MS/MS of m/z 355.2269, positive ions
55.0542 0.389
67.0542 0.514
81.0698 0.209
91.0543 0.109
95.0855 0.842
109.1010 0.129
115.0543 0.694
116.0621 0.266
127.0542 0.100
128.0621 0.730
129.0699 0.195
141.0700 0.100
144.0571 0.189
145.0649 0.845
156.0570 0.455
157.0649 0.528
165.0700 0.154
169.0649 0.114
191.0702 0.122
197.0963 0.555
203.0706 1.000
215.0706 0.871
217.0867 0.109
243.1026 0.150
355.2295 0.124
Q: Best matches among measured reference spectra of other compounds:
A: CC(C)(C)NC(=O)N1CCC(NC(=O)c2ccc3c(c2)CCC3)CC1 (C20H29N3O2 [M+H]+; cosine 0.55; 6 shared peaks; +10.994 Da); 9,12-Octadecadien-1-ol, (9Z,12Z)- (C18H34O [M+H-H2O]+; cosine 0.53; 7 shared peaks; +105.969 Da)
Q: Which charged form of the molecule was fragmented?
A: [M+H-2H2O]+
Q: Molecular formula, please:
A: C23H34O5
Q: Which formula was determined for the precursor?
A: C23H31O3+
Q: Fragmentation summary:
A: 215.0706 C13H11O3+; 203.0706 C12H11O3+; 145.0649 C10H9O+; 128.0621 C10H8+; 95.0855 C7H11+
Q: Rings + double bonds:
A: 7
Q: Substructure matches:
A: carboxylic acid, alcohol, benzene ring
Q: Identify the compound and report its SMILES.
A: c12cccc(OCC(=O)O)c1CC1CC(O)C(CCC(O)CCCCC)C1C2
Q: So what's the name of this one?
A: Treprostinil
Q: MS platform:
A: Orbitrap ID-X, MSn scans merged into one pseudo-MS2
Q: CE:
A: NCE 20/30/40/60 merged
